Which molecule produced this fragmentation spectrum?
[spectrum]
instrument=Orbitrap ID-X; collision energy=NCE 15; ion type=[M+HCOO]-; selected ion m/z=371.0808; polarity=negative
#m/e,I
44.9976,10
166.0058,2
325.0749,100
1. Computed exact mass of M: 326.0822
2. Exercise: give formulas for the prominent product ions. 325.0749 C18H14ClN2O2-
3. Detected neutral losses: CH2O2 (formic acid from the adduct) to 325.0749
4. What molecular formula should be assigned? C18H15ClN2O2
5. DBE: 12
6. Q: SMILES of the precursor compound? Cc1onc(-c2ccccc2)c1C(=O)NCc1ccc(Cl)cc1
